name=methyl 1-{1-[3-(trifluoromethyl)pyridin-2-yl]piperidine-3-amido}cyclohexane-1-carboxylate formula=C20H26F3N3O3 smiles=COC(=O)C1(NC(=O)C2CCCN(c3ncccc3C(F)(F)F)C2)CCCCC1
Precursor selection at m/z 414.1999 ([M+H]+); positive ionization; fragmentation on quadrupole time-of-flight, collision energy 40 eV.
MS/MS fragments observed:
> 94.0653; 7.8
> 98.0967; 4.2
> 144.0260; 5.9
> 164.0322; 14.7
> 175.0481; 10.4
> 189.0639; 5.2
> 201.0640; 8.7
> 229.0952; 68.6
> 237.0838; 26.8
> 239.0800; 6.0
> 256.1052; 3.5
> 257.0901; 100.0
Ion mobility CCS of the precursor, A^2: 190.9
